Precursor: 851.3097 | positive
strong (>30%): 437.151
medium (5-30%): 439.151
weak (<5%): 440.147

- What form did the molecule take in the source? [2M+Na]+
- Best-fit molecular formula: C22H26N2O4S
- Instrument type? Bruker timsTOF Pro 2
- Collision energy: 60 eV
- CCS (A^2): 285.1
